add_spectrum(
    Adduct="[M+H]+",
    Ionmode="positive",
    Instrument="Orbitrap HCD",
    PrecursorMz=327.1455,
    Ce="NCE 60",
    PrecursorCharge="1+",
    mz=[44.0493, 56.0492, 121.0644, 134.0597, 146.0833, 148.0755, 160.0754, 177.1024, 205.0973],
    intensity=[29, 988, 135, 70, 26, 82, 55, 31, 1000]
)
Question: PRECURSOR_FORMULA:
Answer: C17H19N4O3+
Question: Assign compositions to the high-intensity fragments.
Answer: 205.0973 C11H13N2O2+; 121.0644 C8H9O+; 56.0492 C3H6N+
Question: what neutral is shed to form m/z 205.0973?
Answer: C6H6N2O
Question: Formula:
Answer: C17H18N4O3
Question: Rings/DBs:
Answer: 11
Question: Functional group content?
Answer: amide, methoxy, urea, benzene ring, pyridine
Question: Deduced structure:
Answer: c1cccc(N2CCN(CC(=O)Nc3cccnc3)C2=O)c1OC
